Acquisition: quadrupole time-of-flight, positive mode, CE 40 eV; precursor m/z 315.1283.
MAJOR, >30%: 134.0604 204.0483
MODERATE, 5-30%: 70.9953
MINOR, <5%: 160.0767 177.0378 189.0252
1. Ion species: [M+H]+
2. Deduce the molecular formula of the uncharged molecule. C16H18N4OS
3. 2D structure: c1c(OC)cccc1-c1nc(CNCCn2cccn2)cs1
4. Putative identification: {[2-(3-methoxyphenyl)-1,3-thiazol-4-yl]methyl}[2-(1H-pyrazol-1-yl)ethyl]amine
